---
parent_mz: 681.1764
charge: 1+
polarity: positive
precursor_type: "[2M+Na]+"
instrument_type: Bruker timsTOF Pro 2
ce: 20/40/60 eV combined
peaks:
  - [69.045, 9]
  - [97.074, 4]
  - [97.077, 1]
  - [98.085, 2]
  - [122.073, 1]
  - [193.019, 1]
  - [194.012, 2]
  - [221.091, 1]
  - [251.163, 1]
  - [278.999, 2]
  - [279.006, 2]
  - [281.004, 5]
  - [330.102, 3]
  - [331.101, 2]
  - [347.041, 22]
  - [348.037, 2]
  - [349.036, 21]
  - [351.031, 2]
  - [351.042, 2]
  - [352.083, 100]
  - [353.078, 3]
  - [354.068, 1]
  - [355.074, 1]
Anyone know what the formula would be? C15H15N5O2S. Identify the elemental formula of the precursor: C30H30N10NaO4S2+. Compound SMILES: Cc1nc(-c2cc(C(=O)NCc3nc(C4CC4)n[nH]3)co2)cs1.
